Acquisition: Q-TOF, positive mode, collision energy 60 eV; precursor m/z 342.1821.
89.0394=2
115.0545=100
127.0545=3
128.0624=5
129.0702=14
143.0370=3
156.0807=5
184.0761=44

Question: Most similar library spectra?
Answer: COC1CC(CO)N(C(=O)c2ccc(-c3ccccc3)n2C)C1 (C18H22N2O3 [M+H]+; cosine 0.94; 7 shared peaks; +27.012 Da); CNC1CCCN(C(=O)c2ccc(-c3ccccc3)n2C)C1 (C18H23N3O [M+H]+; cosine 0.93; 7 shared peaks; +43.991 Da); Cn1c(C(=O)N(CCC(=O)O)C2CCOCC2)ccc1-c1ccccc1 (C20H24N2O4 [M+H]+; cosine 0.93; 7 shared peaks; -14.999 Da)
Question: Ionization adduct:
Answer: [M+H]+
Question: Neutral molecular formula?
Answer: C19H23N3O3
Question: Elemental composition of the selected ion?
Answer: C19H24N3O3+
Question: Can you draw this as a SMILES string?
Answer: Cn1c(C(=O)NCC2(C(N)=O)CCOCC2)ccc1-c1ccccc1
Question: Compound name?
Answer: N-[(4-carbamoyloxan-4-yl)methyl]-1-methyl-5-phenyl-1H-pyrrole-2-carboxamide
